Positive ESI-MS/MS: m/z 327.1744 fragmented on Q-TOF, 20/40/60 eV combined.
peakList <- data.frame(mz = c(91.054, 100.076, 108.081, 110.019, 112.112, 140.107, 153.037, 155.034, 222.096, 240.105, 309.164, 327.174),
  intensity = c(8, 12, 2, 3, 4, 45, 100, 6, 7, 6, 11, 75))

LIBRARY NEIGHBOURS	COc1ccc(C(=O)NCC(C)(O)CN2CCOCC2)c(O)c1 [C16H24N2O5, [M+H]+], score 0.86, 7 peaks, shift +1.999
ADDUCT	[M+H]+
CANDIDATE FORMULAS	C24H22O (+0.2 ppm), C16H26N2O3S (+2.2 ppm), C16H23FN2O4 (+9.0 ppm), C13H28Cl2N4O (+9.5 ppm); 37 CHNOPSFCl formulas within 10 ppm
FORMULA	C16H26N2O3S
FRAGMENTS	309.164 C16H25N2O2S+; 222.096 C12H16NOS+; 153.037 C8H9OS+; 140.107 C8H14NO+; 100.076 C5H10NO+
NEUTRAL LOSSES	H2O (water) to 309.164
SMILES	c1(C)sc(C(=O)NCC(C)(O)CN2CCOCC2)cc1CC
